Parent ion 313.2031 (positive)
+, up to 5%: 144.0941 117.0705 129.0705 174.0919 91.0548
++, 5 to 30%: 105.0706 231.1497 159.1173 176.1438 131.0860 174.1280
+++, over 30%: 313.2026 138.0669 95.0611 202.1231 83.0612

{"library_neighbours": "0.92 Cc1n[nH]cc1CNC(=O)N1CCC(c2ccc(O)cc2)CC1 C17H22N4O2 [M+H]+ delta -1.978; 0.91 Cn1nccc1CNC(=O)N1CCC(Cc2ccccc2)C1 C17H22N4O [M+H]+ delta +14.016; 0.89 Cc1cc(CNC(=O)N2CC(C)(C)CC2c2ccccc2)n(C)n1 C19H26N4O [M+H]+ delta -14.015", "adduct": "[M+H]+", "formula": "C18H24N4O", "fragments": "202.1231 C13H16NO+; 138.0669 C6H8N3O+; 95.0611 C5H7N2+", "rdbe": "9", "smiles": "n1cc(CNC(=O)N2CCC(c3ccccc3C)CC2)cn1C", "instrument": "Bruker timsTOF Pro 2", "collision_energy": "stepped 20/40/60 eV", "ccs": "190.1"}
